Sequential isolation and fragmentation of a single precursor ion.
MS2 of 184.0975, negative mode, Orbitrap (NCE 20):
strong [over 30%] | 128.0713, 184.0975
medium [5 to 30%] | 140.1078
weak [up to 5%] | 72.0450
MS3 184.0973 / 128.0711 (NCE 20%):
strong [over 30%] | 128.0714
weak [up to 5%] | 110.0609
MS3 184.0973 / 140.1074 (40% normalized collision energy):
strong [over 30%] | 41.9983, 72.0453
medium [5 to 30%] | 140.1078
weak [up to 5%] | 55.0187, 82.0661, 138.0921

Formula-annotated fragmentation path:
C9H14NO3-, minus C3H4O gives C6H10NO2-
C9H14NO3-, minus CO2 gives C8H14NO-
{"adduct": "[M-H]-", "formula": "C9H15NO3", "smiles": "CCC(=O)NC1CCC(C(=O)O)C1"}
